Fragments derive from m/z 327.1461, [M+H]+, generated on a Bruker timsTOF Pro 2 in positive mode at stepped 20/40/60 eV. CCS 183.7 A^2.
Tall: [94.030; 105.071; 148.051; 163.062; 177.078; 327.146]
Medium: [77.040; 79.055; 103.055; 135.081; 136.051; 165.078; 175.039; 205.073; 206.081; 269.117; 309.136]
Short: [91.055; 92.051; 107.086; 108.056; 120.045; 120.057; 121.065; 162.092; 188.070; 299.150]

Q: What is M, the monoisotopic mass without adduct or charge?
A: 326.1379
Q: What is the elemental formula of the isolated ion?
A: C17H19N4O3+
Q: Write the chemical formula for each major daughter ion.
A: 177.078 C8H9N4O+, 163.062 C7H7N4O+, 148.051 C7H6N3O+
Q: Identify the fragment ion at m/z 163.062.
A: C7H7N4O+
Q: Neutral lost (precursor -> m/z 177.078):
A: C9H10O2
Q: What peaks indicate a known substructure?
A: 77.040 = phenyl
Q: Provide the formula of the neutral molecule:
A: C17H18N4O3
Q: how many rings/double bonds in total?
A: 11
Q: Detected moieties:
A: amide; benzene ring; furan
Q: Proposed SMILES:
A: Cc1cccc(C)c1OCC(=O)NCc1nc(-c2ccco2)n[nH]1
